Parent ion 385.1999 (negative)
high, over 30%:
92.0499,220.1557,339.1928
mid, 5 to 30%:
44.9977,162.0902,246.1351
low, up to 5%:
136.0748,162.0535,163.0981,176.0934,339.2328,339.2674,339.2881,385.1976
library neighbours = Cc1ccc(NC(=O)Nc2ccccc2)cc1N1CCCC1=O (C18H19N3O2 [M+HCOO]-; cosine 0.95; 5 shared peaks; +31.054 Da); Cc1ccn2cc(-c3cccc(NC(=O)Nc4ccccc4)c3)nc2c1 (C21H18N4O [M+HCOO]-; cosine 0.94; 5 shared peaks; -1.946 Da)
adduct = [M+HCOO]-
formula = C18H24N6O
fragments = 339.1928 C18H23N6O-, 246.1351 C12H16N5O-, 220.1557 C11H18N5-, 92.0499 C6H6N-
neutral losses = CH2O2 (formic acid from the adduct) to 339.1928
groups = tertiary amine; urea; benzene ring; piperazine; pyrimidine
smiles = Cc1nc(N2CCN(C)CC2)nc(C)c1NC(=O)Nc1ccccc1
instrument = Orbitrap ID-X
collision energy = stepped or merged NCE 15/20/60
